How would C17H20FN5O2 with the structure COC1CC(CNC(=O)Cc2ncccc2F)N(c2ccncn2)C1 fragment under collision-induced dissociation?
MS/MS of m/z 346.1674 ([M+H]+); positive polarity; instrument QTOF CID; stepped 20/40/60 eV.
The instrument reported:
(346.168, 1000) [C17H21FN5O2+]
(209.140, 699) [C10H17N4O+]
(192.114, 502) [C10H14N3O+]
(110.040, 423) [C6H5FN+]
(138.036, 351) [C7H5FNO+]
(160.087, 239) [C9H10N3+]
(120.056, 189) [C6H6N3+]
(235.119, 110) [C11H15N4O2+]
(82.066, 60) [C5H8N+]
(152.082, 57) [C7H10N3O+]
(83.030, 47)
(177.114, 35) [C9H13N4+]
(96.056, 35) [C4H6N3+]
(137.058, 34) [C8H9O2+]
(108.056, 33) [C5H6N3+]
(134.072, 26)
